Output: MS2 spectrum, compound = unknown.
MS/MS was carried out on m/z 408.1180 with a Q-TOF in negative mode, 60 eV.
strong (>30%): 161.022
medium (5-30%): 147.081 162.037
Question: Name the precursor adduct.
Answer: [M+HCOO]-
Question: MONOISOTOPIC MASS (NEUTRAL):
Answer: 363.1195
Question: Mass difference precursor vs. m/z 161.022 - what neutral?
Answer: C12H13N3O3
Question: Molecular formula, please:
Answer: C18H16F3N3O2
Question: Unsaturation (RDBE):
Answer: 11
Question: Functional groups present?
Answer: alcohol; benzene ring; pyridine; pyrazole; trifluoromethyl
Question: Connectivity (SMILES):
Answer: OC(COc1ccccc1C(F)(F)F)Cn1nccc1-c1ccncc1
Question: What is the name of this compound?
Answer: 1-[5-(pyridin-4-yl)-1H-pyrazol-1-yl]-3-[2-(trifluoromethyl)phenoxy]propan-2-ol
